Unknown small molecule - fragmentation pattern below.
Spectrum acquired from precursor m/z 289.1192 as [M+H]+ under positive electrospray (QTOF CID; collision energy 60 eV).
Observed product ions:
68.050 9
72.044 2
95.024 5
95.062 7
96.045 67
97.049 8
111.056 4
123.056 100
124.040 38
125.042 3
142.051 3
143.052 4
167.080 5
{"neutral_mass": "288.1110", "precursor_ion": "C15H17N2O4+", "fragments": "124.040 C6H6NO2+; 123.056 C6H7N2O+; 96.045 C5H6NO+; 95.062 C5H7N2+; 68.050 C4H6N+", "formula": "C15H16N2O4", "rdbe": "9", "groups": "amide, phenol, benzene ring", "smiles": "CCc1nc(C(=O)N2CCOc3cc(O)ccc3C2)co1"}
